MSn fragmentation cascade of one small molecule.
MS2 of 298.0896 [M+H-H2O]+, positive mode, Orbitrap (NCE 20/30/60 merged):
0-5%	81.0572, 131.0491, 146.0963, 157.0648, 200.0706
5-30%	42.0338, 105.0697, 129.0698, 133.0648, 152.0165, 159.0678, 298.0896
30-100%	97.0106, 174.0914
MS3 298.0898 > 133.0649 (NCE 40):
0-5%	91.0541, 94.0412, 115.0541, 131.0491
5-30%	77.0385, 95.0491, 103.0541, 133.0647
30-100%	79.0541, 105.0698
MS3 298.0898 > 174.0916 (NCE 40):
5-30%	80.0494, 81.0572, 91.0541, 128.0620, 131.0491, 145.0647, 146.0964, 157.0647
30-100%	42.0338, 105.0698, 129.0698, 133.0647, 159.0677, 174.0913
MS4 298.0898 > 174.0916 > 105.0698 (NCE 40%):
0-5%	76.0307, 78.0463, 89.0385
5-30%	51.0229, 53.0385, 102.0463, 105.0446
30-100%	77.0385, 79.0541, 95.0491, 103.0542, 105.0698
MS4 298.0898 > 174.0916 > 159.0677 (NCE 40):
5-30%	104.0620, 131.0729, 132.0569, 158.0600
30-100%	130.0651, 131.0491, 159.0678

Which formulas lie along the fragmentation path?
C17H16NO2S+ -(C8H7NOS)-> C9H9O+
C17H16NO2S+ -(C6H4OS)-> C11H12NO+ -(C3H3NO)-> C8H9+
C17H16NO2S+ -(C6H4OS)-> C11H12NO+ -(CH3)-> C10H9NO+
Which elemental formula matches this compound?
C17H17NO3S
Report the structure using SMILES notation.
CC(O)(CNC(=O)Cc1ccsc1)c1cc2ccccc2o1
